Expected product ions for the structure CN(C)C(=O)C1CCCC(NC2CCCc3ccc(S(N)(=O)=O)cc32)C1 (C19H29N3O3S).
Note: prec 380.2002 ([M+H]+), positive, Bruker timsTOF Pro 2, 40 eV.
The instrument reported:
M/Z:
72.0449 126.0917 129.0704 130.0781 154.1229 210.0585
RelativeIntensity:
21 6 9 29 100 21
annotation:
[C3H6NO+] [C7H12NO+] [C10H9+] [C10H10+] [C9H16NO+] [C10H12NO2S+]
Ion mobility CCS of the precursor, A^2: 196.2
